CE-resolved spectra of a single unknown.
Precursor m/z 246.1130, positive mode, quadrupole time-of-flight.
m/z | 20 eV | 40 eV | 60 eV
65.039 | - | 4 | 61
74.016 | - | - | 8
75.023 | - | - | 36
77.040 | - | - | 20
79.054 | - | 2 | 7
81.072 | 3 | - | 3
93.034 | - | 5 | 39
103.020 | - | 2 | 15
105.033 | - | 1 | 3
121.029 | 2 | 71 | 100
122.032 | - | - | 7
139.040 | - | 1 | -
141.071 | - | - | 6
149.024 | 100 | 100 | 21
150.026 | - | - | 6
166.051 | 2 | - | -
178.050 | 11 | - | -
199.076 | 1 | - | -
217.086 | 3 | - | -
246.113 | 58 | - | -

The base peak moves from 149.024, C8H5O3+, at the lowest energy to 121.029, C7H5O2+, at the highest.
Give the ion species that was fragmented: [M+H]+. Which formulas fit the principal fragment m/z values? 178.050 C9H8NO3+; 149.024 C8H5O3+; 121.029 C7H5O2+; 103.020 C7H3O+; 93.034 C6H5O+; 77.040 C6H5+; 75.023 C6H3+; 65.039 C5H5+. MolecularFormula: C14H15NO3. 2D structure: C=C1CCN(C(=O)c2cccc(C(=O)O)c2)CC1.
